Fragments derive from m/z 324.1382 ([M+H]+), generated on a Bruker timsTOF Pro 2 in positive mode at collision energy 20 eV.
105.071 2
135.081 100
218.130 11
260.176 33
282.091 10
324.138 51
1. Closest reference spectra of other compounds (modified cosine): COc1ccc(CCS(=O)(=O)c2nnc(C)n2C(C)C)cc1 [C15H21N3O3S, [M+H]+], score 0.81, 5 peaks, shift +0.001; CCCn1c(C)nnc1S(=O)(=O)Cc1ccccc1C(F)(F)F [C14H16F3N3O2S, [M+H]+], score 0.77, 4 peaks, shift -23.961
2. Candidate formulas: C15H21N3O3S (+1.7 ppm), C12H22FN3O4S (-1.8 ppm), C16H14FN7 (+4.5 ppm); 41 CHNOPSFCl formulas within 10 ppm
3. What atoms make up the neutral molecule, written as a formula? C15H21N3O3S
4. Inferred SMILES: c1cc(CCS(=O)(=O)c2nnc(C)n2CCC)ccc1OC
